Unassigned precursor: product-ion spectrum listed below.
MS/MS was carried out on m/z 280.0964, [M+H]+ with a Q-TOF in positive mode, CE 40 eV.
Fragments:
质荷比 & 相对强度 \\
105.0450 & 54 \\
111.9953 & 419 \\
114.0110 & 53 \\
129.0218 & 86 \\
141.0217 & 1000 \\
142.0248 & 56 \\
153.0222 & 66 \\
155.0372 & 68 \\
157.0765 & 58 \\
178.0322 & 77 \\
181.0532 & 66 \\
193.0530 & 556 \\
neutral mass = 279.0887
precursor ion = C12H15ClN5O+
formula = C12H14ClN5O
smiles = c1(N2CCC(O)(Cn3ccnn3)C2)ncccc1Cl
name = 1-(3-chloropyridin-2-yl)-3-[(1H-1,2,3-triazol-1-yl)methyl]pyrrolidin-3-ol
